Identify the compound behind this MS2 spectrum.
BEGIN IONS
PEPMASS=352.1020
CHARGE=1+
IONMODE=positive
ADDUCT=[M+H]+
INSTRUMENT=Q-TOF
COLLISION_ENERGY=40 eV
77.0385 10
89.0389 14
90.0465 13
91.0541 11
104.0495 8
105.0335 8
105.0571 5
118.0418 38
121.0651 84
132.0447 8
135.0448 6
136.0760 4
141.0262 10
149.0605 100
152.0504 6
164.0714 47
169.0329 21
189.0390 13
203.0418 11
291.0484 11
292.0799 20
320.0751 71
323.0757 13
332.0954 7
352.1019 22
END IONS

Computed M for [M+H]+: 352.1020 - 1.0073 = 351.0947
Formula: C15H12F3N5O2, +1.2 ppm, RDBE 11 (one of 94 candidates at 10 ppm).
Key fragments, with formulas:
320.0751 C14H9F3N5O+, loss of methanol (CH4O)
292.0799 C13H9F3N5+, loss of C2H4O2
189.0390 C6H4F3N4+, loss of C9H9NO2
164.0714 C9H10NO2+, loss of C6H3F3N4
149.0605 C9H9O2+, loss of C6H4F3N5
121.0651 C8H9O+, loss of C7H4F3N5O
91.0541 C7H7+, loss of C8H6F3N5O2; benzyl/tropylium
89.0389 C7H5+, loss of C8H8F3N5O2
77.0385 C6H5+, loss of C9H8F3N5O2; phenyl
Matched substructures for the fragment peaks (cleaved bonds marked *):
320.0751 *C(=O)c1ccc(CNc2ccc3nnc(C(F)(F)F)n3n2)cc1
292.0799 *c1ccc(CNc2ccc3nnc(C(F)(F)F)n3n2)cc1
189.0390 *c1ccc2nnc(C(F)(F)F)n2n1
164.0714 *NCc1ccc(C(=O)OC)cc1
Correct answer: COC(=O)c1ccc(CNc2ccc3nnc(C(F)(F)F)n3n2)cc1 with formula C15H12F3N5O2
